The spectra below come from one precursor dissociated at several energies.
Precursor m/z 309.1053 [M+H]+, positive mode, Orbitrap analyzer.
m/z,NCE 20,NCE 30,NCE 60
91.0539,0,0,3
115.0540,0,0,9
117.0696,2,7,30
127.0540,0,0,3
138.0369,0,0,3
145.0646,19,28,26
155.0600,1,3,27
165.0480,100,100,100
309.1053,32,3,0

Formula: C18H16N2OS
Smiles: Cc1ccc2nc(NC(=O)C3CC3c3ccccc3)sc2c1
